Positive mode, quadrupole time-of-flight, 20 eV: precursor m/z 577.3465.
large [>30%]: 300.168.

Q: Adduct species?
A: [2M+Na]+
Q: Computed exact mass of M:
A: 277.1790
Q: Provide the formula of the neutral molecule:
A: C15H23N3O2
Q: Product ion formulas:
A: 300.168 C15H23N3NaO2+
